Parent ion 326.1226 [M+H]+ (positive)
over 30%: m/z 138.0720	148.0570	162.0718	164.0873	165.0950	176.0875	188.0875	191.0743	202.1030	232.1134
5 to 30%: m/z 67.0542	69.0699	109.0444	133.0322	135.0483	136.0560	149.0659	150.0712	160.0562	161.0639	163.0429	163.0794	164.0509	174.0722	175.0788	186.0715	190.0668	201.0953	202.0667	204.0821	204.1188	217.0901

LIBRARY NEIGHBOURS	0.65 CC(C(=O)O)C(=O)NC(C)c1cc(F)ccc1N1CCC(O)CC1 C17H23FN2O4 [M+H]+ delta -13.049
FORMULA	C16H20FNO3S
RDBE	7
SMILES	c1(C)ccc(F)c2c1N(C(=O)CC1CCS(=O)(=O)C1)CCC2
NAME	3-[2-(5-fluoro-8-methyl-1,2,3,4-tetrahydroquinolin-1-yl)-2-oxoethyl]-1lambda6-thiolane-1,1-dione
INSTRUMENT	Bruker timsTOF Pro 2
COLLISION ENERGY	60 eV
CCS	170.8
